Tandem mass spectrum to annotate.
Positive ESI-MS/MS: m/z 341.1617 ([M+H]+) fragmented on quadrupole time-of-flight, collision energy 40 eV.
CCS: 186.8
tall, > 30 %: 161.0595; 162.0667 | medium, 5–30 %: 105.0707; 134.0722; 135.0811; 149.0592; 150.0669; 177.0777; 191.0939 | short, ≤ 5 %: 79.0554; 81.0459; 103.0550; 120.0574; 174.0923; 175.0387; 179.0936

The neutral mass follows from [M+H]+ as 341.1617 - 1.0073 = 340.1544 Da.
Mass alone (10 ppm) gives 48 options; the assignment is C18H20N4O3, error +2.6 ppm, RDBE 11.
The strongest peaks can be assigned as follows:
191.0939 C9H11N4O+, loss of C9H10O2
162.0667 C8H8N3O+, loss of C10H13NO2
161.0595 C10H9O2+, loss of C8H12N4O
135.0811 C9H11O+, loss of C9H10N4O2
134.0722 C7H8N3+, loss of C11H13NO3
Possible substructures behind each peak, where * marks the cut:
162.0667 *CCc1nnc(-c2ccco2)[nH]1
161.0595 *C(=O)COc1ccccc1CC
135.0811 *COc1ccccc1CC
Annotation: CCc1ccccc1OCC(=O)NCCc1nnc(-c2ccco2)[nH]1, C18H20N4O3
